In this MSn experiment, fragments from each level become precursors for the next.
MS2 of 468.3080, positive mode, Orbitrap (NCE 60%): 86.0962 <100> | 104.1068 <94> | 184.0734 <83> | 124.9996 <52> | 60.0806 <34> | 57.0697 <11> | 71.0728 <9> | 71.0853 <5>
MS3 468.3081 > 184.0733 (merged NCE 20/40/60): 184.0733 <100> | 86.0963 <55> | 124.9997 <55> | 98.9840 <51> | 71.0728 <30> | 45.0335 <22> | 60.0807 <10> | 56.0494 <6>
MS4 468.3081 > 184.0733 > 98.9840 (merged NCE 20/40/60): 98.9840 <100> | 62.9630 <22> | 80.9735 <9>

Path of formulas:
C22H47NO7P+ -(C17H32O3)-> C5H15NO4P+ -(C5H11N)-> H4O4P+
Which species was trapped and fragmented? [M]+. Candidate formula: C22H47NO7P+. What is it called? 1-Myristoyl-sn-glycero-3-phosphocholine. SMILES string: CCCCCCCCCCCCCC(=O)OCC(O)COP(=O)(O)OCC[N+](C)(C)C. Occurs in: Homo sapiens.
